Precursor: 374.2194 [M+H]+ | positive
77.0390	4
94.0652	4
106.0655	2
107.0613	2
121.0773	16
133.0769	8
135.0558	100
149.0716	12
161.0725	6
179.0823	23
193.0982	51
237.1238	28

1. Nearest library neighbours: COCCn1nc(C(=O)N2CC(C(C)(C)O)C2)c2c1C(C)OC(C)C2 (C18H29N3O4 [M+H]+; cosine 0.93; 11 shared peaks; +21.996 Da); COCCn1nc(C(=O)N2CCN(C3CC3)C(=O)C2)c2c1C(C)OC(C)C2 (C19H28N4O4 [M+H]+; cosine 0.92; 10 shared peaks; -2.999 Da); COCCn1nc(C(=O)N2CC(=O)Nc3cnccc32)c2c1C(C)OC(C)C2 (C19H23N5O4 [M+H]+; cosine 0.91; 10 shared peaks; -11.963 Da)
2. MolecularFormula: C19H27N5O3
3. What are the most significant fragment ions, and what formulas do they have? 237.1238 C12H17N2O3+, 193.0982 C10H13N2O2+, 179.0823 C9H11N2O2+, 161.0725 C9H9N2O+, 149.0716 C8H9N2O+, 135.0558 C7H7N2O+, 133.0769 C8H9N2+, 121.0773 C7H9N2+
4. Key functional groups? amide; methoxy; pyrazole
5. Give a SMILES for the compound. COCCn1nc(C(=O)N2CCCc3n[nH]cc3C2)c2c1C(C)OC(C)C2
6. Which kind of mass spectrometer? Bruker timsTOF Pro 2
7. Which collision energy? 60 eV
8. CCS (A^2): 189.7
